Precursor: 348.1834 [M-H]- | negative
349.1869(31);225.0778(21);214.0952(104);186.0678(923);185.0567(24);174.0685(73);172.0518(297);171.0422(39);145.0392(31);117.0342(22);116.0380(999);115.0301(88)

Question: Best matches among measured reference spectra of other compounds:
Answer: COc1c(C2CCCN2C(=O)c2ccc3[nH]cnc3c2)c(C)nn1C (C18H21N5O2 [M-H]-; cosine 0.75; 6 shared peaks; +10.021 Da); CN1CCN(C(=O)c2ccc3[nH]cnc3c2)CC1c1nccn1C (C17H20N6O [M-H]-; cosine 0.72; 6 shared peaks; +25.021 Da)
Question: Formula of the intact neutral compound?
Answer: C20H23N5O
Question: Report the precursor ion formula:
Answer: C20H22N5O-
Question: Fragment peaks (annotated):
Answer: 186.0678 C10H8N3O-, 172.0518 C9H6N3O-, 116.0380 C7H4N2-
Question: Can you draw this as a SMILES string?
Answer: CN(CC1CCN(C)C1c1cccnc1)C(=O)c1ccc2[nH]cnc2c1
Question: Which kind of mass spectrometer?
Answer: Bruker timsTOF Pro 2
Question: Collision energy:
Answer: 60 eV
Question: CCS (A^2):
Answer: 186.0
